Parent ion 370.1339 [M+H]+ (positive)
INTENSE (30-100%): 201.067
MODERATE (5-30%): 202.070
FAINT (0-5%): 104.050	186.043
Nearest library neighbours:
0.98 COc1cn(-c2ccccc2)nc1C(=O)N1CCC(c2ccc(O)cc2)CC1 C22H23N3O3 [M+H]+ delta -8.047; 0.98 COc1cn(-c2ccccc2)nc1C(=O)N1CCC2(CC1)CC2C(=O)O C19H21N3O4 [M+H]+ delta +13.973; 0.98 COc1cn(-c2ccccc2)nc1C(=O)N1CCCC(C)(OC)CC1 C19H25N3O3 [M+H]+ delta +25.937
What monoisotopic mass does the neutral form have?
369.1259
Q: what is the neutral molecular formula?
C18H19N5O2S
Identify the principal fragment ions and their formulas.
201.067 C11H9N2O2+
Inferred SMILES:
c1csc(N2CCN(C(=O)c3nn(-c4ccccc4)cc3OC)CC2)n1
Name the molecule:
1-(4-methoxy-1-phenyl-1H-pyrazole-3-carbonyl)-4-(1,3-thiazol-2-yl)piperazine
Which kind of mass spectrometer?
Bruker timsTOF Pro 2
Energy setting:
40 eV
CCS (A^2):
186.3
